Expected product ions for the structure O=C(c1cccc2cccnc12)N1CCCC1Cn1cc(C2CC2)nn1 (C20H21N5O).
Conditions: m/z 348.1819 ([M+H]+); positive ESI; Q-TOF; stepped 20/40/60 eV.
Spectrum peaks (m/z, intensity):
mz        Height    Ion
101.039   0.03
128.050   0.39      C9H6N+
148.113   0.06
156.045   0.90      C10H6NO+
237.103   0.02      C15H13N2O+
239.119   1.00      C15H15N2O+
292.145   0.02
320.176   0.12
348.182   0.13      C20H22N5O+
